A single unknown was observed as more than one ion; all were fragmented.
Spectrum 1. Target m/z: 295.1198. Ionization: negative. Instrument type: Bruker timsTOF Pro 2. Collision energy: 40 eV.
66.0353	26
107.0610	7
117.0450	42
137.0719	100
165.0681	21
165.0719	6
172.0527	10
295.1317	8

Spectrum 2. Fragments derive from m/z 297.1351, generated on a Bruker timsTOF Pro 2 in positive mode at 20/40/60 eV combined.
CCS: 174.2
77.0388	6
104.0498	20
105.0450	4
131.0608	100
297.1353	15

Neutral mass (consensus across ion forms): 296.1271 from 295.1198 as [M-H]-; 296.1278 from 297.1351 as [M+H]+
formula	C16H16N4O2
fragments	from the [M+H]+ precursor, 131.0608 C8H7N2+, 105.0450 C6H5N2+, 104.0498 C7H6N+
smiles	O=C(NCc1ccc2cc[nH]c2n1)c1onc2c1CCCC2
